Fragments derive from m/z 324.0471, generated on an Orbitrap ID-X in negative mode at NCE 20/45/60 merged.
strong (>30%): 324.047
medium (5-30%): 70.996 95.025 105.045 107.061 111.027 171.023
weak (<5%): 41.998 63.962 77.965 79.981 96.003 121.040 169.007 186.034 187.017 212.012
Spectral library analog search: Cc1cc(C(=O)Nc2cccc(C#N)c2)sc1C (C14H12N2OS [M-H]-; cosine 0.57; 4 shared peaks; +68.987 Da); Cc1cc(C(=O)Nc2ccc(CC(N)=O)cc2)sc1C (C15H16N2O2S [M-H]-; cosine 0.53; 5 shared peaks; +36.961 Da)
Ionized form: [M-H]-
Neutral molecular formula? C13H15N3O3S2
Main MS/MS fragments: 171.023 C6H7N2O2S-; 111.027 C6H7S-; 107.061 C6H7N2-; 105.045 C6H5N2-; 41.998 CNO-
Note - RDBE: 8
Give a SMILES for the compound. Cc1scc(C(=O)NS(=O)(=O)c2cnc3n2CCC3)c1C
